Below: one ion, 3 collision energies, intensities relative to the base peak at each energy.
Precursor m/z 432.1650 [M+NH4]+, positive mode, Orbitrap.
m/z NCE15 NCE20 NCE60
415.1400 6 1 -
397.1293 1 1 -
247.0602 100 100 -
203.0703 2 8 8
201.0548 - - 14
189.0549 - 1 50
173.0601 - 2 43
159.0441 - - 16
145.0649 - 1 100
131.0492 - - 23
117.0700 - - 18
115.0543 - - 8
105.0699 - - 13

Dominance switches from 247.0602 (C13H11O5+) to 145.0649 (C10H9O+) across the collision energy range.
FRAGMENTS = 247.0602 C13H11O5+; 201.0548 C12H9O3+; 189.0549 C11H9O3+; 173.0601 C11H9O2+; 159.0441 C10H7O2+; 145.0649 C10H9O+; 131.0492 C9H7O+; 105.0699 C8H9+
FORMULA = C22H22O8
CLASS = Lignans, neolignans and related compounds > Lignan lactones
NP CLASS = Shikimates and Phenylpropanoids; Lignans; Arylnaphthalene and aryltetralin lignans
SMILES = COc1cc(C2c3cc4c(c(O)c3CC3COC(=O)C32)OCO4)cc(OC)c1OC
NAME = beta-Peltatin
